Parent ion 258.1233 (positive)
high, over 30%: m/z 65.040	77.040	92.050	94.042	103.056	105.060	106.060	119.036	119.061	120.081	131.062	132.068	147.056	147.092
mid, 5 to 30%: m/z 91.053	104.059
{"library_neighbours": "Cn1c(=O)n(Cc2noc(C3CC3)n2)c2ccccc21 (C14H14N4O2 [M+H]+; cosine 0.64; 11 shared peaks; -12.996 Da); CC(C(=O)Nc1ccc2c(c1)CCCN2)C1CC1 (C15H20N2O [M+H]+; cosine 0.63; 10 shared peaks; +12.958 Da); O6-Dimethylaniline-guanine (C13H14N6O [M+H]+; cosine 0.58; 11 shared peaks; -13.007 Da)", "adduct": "[M+H]+", "candidate_formulas": "C14H15N3O2 (-1.6 ppm), C6H17ClFN7O (-2.7 ppm), C7H12FN9O (+4.4 ppm), C12H14F3N3 (+7.9 ppm); 17 CHNOPSFCl formulas within 10 ppm", "formula": "C14H15N3O2", "fragments": "147.056 C8H7N2O+, 132.068 C8H8N2+, 120.081 C8H10N+, 119.036 C7H5NO+, 77.040 C6H5+", "diagnostic_ions": "91.053 = benzyl/tropylium; 77.040 = phenyl", "smiles": "c1(C(=O)Nc2ccc3c(c2)CCCN3)cc(C)no1", "name": "3-methyl-N-(1,2,3,4-tetrahydroquinolin-6-yl)-1,2-oxazole-5-carboxamide", "instrument": "Bruker timsTOF Pro 2", "collision_energy": "60 eV", "ccs": "162.3"}
